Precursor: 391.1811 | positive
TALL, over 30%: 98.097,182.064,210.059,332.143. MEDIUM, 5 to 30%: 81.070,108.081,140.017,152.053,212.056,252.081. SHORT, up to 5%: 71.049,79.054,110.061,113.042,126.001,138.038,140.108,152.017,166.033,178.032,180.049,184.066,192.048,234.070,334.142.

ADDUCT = [M+H]+
FORMULA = C19H26N4O3S
FRAGMENTS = 332.143 C17H22N3O2S+, 182.064 C9H12NOS+, 166.033 C8H8NOS+, 152.053 C8H10NS+, 140.017 C6H6NOS+, 108.081 C7H10N+, 98.097 C6H12N+, 81.070 C6H9+
NAME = N-(1-{5-[4-methyl-2-(oxan-3-yl)-1,3-thiazol-5-yl]-1,2,4-oxadiazol-3-yl}cyclohexyl)acetamide
SMILES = C1CCCCC1(NC(C)=O)c1noc(-c2sc(C3CCCOC3)nc2C)n1
INSTRUMENT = Bruker timsTOF Pro 2
COLLISION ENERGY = 40 eV
CCS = 199.0
